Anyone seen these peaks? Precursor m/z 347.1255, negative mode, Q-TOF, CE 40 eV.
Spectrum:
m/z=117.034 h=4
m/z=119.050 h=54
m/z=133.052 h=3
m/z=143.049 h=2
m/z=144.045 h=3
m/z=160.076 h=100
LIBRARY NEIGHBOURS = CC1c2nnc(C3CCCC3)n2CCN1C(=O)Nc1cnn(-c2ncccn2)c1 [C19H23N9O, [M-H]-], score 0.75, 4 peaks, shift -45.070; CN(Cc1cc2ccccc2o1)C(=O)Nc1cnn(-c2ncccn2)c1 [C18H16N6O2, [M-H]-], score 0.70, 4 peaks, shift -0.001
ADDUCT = [M-H]-
FORMULA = C18H16N6O2
SMILES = CC(NC(=O)Nc1cnn(-c2ncccn2)c1)c1cc2ccccc2o1
NAME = 1-[(1S)-1-(1-benzofuran-2-yl)ethyl]-3-[1-(pyrimidin-2-yl)-1H-pyrazol-4-yl]urea
